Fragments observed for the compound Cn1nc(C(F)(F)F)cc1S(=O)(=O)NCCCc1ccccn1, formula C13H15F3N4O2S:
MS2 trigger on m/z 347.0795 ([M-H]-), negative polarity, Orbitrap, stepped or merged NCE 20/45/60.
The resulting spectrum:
strong (>30%): 228.006 [C5H5F3N3O2S-] 347.079 [C13H14F3N4O2S-]
medium (5-30%): 63.962 [O2S-] 64.970 [HO2S-] 68.995 [CF3-] 77.965 [NO2S-] 79.030 [C4H3N2-] 149.033 [C5H4F3N2-]
